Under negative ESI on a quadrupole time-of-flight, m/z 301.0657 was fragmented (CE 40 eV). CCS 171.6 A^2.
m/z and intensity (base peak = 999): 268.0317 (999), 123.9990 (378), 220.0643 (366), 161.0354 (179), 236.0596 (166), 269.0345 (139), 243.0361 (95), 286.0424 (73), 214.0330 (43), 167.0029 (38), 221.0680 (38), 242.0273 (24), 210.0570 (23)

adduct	[M-H]-
formula	C15H14N2O3S
fragments	268.0317 C14H8N2O2S-, 243.0361 C13H9NO2S-, 220.0643 C14H8N2O-, 161.0354 C8H5N2O2-, 123.9990 C6H4OS-
smiles	CS(=O)c1ccc(C(=O)Nc2ccccc2C(N)=O)cc1
